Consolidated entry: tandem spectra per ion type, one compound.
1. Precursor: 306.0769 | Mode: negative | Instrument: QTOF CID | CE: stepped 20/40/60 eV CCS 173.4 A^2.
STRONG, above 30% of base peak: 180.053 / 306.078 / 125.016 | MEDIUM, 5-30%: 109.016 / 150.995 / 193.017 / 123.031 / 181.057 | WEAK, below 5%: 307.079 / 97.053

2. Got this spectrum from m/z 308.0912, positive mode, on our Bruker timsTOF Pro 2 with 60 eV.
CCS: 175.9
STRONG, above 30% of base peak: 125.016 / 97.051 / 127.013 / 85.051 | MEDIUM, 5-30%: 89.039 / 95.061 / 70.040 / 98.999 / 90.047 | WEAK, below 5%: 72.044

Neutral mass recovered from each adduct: 307.0842 from 306.0769 as [M-H]-, 307.0839 from 308.0912 as [M+H]+.
1. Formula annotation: C13H14ClN5O2
2. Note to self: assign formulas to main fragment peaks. from the [M-H]- precursor, 180.053 C6H6N5O2-, 150.995 C8H4ClO-, 125.016 C7H6Cl-, 123.031 C4H3N4O-, 109.016 C3HN4O-
3. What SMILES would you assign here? CNC(=O)Cn1cnc(NC(=O)Cc2ccc(Cl)cc2)n1
4. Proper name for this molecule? 2-{3-[2-(4-chlorophenyl)acetamido]-1H-1,2,4-triazol-1-yl}-N-methylacetamide
